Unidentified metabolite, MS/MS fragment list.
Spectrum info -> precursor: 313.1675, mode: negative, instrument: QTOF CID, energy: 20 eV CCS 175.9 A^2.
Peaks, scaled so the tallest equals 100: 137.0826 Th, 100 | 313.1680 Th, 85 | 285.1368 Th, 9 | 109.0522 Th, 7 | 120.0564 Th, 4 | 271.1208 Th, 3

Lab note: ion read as [M-H]-, so M = 313.1675 + 1.0073 = 314.1748 Da.
Accurate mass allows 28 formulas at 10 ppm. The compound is C17H22N4O2 (+1.6 ppm, 9 rings plus double bonds).
Fragment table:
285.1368 C15H17N4O2-, loss of ethylene (C2H4)
271.1208 C14H15N4O2-, loss of propene (C3H6)
137.0826 C6H9N4-, loss of C11H12O2
120.0564 C6H6N3-, loss of C11H15NO2
109.0522 C4H5N4-, loss of C13H16O2
The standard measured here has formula C17H22N4O2 and structure CC(C)Oc1ccccc1CC(=O)NC1(c2nnc[nH]2)CCC1.
